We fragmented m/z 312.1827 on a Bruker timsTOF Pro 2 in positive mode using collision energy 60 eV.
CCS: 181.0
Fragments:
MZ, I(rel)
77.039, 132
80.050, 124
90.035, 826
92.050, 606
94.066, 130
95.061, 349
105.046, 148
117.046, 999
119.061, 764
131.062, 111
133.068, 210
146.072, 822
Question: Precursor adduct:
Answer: [M+H]+
Question: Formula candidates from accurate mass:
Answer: C14H30FNOS2 (+0.4 ppm), C17H21N5O (+2.6 ppm), C15H26N3O2P (-2.7 ppm), C11H23F2N5O3 (-4.7 ppm), C13H27ClFN3O2 (-6.9 ppm); 20 CHNOPSFCl formulas within 10 ppm
Question: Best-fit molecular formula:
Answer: C17H21N5O
Question: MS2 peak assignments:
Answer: 146.072 C8H8N3+, 119.061 C7H7N2+, 117.046 C7H5N2+, 105.046 C6H5N2+, 95.061 C5H7N2+, 92.050 C6H6N+, 90.035 C6H4N+, 77.039 C6H5+
Question: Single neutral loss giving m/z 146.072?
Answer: C9H14N2O
Question: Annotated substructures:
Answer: methoxy, nitrile, pyridine, pyrrolidine, pyrazole
Question: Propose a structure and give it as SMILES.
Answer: c1(C2CN(c3nc(C)ccc3C#N)CC2COC)cnn(C)c1
Question: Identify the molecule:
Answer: 2-[(3S,4R)-3-(methoxymethyl)-4-(1-methyl-1H-pyrazol-4-yl)pyrrolidin-1-yl]-6-methylpyridine-3-carbonitrile
